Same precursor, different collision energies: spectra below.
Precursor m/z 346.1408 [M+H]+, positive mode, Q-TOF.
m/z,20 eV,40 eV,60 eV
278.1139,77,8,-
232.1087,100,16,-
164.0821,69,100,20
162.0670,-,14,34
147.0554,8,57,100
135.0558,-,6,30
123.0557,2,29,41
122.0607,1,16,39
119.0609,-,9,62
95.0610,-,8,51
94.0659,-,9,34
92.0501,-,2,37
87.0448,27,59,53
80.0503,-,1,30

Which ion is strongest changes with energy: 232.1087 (C12H14N3O2+) at the low end, 147.0554 (C8H7N2O+) at the high end.
Based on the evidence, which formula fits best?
C17H19N3O5
SMILES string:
O=C(Nc1ccc(OCc2noc(C3CC3)n2)cc1)C1COCCO1
